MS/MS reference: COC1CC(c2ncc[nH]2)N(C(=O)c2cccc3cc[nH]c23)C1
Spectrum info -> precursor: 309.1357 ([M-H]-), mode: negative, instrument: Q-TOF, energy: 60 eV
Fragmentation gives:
91.0299 / 3
105.0452 / 14
106.0532 / 12
107.0604 / 49
114.0347 / 28
116.0494 / 54
141.0457 / 100
159.0547 / 5
169.0398 / 4
Collision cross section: 180.9
